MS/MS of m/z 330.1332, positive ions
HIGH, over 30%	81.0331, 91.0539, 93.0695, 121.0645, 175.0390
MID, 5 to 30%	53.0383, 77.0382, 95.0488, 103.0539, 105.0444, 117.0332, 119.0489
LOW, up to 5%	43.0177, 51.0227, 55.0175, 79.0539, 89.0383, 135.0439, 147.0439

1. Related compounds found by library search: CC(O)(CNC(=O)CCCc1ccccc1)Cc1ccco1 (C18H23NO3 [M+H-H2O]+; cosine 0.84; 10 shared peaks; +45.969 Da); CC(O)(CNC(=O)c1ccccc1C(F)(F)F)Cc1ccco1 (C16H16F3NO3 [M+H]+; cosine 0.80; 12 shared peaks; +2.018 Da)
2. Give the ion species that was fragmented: [M+H]+
3. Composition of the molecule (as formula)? C18H19NO5
4. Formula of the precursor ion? C18H20NO5+
5. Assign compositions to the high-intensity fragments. 175.0390 C10H7O3+; 121.0645 C8H9O+; 93.0695 C7H9+; 91.0539 C7H7+; 81.0331 C5H5O+
6. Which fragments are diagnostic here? 77.0382 = phenyl
7. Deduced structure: COc1cccc2cc(C(=O)NCC(C)(O)Cc3ccco3)oc12
8. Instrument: Orbitrap ID-X
9. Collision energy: NCE 60
